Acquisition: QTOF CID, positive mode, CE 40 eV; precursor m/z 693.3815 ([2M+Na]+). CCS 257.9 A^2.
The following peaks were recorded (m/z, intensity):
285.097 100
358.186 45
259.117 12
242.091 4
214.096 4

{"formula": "C16H25N5O3", "fragments": "358.186 C16H25N5NaO3+; 285.097 C12H14N4NaO3+; 242.091 C11H13N3NaO2+", "smiles": "Cc1cccc(NC(=O)CN(C)CC(=O)NC(=O)NC(C)(C)C)n1", "name": "2-({2-[(tert-butylcarbamoyl)amino]-2-oxoethyl}(methyl)amino)-N-(6-methylpyridin-2-yl)acetamide"}
